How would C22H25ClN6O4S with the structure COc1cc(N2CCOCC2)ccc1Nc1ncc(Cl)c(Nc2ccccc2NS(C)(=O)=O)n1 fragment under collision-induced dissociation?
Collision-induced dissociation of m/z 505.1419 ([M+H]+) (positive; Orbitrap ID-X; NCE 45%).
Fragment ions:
high (over 30%)	193.1101, 208.1212
mid (5 to 30%)	192.1022 [C11H14NO2+], 219.0438, 233.1167, 395.1397 [C20H20ClN6O+], 426.1585
low (up to 5%)	135.0681, 150.0789, 193.0392, 194.0484, 359.1623 [C20H19N6O+]
